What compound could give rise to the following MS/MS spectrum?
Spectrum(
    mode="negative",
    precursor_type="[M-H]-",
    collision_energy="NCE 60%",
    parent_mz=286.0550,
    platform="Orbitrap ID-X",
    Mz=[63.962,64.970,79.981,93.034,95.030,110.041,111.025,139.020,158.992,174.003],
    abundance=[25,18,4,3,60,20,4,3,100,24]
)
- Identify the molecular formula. C12H14FNO4S
- Compound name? 1-[(4-fluorophenyl)sulfonyl]-4-piperidinecarboxylic acid
- Top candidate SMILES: O=C(O)C1CCN(S(=O)(=O)c2ccc(F)cc2)CC1
